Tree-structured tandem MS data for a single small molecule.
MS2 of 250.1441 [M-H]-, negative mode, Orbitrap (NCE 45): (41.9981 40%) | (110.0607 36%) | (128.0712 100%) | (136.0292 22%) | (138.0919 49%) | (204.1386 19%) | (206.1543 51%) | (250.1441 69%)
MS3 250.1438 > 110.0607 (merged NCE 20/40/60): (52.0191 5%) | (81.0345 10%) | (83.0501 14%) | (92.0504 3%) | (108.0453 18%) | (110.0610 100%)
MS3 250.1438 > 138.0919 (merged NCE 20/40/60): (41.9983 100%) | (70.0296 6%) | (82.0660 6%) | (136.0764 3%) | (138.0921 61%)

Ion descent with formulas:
C14H20NO3- -(C8H12O2)-> C6H8NO-
C14H20NO3- -(C6H8O2)-> C8H12NO-
{"formula": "C14H21NO3", "smiles": "O=C(O)C1(NC(=O)C2CC23CCCC3)CCCC1"}
